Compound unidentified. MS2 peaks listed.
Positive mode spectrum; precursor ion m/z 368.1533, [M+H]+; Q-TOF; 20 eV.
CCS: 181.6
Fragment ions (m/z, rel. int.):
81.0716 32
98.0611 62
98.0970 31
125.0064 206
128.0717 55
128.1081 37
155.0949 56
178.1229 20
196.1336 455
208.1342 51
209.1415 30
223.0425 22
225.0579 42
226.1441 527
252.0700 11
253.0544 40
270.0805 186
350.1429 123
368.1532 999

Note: [M+H]+ assumed; M = 368.1533 - 1.0073 = 367.1460 Da.
Accurate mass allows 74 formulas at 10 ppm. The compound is C18H25NO5S (+1.9 ppm, 7 rings plus double bonds).
How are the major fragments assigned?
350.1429 C18H24NO4S+, loss of water (H2O)
270.0805 C12H16NO4S+, loss of C6H10O
226.1441 C12H20NO3+, loss of C6H6O2S
208.1342 C12H18NO2+, loss of C6H8O3S
196.1336 C11H18NO2+, loss of C7H8O3S
155.0949 C8H13NO2+, loss of C10H13O3S
128.0717 C6H10NO2+, loss of C12H16O3S
125.0064 C6H5OS+, loss of C12H21NO4
98.0611 C5H8NO+, loss of C13H18O4S
Record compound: 4-(benzenesulfonyl)-N-(3-hydroxy-2,2-dimethylcyclobutyl)oxane-4-carboxamide [C18H25NO5S] CC1(C)C(O)CC1NC(=O)C1(S(=O)(=O)c2ccccc2)CCOCC1
